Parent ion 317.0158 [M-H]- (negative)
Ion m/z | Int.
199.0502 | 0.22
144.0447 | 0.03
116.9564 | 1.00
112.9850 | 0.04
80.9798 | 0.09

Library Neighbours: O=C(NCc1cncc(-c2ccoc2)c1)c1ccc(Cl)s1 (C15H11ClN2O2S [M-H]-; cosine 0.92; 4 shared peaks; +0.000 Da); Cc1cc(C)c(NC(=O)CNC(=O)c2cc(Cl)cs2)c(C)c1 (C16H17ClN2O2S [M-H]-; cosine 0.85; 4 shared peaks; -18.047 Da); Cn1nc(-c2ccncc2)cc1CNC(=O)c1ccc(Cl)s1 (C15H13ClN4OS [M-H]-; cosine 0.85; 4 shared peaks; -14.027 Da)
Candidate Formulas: C15H11ClN2O2S (+0.3 ppm), C9H6N10S2 (+3.9 ppm), C9H11F4N2O2PS (+5.0 ppm); 48 CHNOPSFCl formulas within 5 ppm
Formula: C15H11ClN2O2S
Fragments: 80.9798 C4HS-
Smiles: C(NC(=O)c1ccc(Cl)s1)c1ccnc(-c2ccco2)c1
Instrument: Orbitrap ID-X
Collision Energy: 30% (normalized)
